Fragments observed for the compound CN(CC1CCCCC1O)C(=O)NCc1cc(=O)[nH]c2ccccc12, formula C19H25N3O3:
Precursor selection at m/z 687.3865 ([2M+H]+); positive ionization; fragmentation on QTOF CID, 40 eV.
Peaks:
strong (>30%): 326.186 344.198
medium (5-30%): 126.129 144.139 201.067
weak (<5%): 170.120 175.086
CCS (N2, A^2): 265.6
